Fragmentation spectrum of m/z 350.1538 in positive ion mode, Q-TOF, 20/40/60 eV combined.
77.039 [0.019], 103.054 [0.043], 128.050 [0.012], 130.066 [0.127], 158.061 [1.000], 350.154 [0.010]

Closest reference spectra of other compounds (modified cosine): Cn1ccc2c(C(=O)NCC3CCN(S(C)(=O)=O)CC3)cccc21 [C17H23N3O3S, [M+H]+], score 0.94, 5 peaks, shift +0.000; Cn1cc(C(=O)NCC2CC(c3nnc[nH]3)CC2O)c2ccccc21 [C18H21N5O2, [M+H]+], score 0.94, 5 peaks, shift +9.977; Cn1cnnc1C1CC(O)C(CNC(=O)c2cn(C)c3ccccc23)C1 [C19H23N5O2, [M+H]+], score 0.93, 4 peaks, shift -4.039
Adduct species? [M+H]+
Which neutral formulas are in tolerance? C17H23N3O3S (+1.5 ppm), C22H20FNO2 (-3.7 ppm), C9H19F4N7O3 (-5.8 ppm), C17H23F4NS (-6.3 ppm), C9H22ClF2N7O3 (+7.0 ppm); 61 CHNOPSFCl formulas within 10 ppm
Elemental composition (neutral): C17H23N3O3S
SMILES: Cn1cc(C(=O)N2CCCCC2CNS(C)(=O)=O)c2ccccc21
